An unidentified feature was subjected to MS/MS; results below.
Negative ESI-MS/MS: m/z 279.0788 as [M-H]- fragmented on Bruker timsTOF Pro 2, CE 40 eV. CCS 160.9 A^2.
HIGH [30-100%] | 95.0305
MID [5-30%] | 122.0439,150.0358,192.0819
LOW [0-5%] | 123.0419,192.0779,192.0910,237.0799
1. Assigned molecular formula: C13H13FN2O4
2. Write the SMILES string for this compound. NC(=O)C(NC(=O)C1CC1C(=O)O)c1ccc(F)cc1
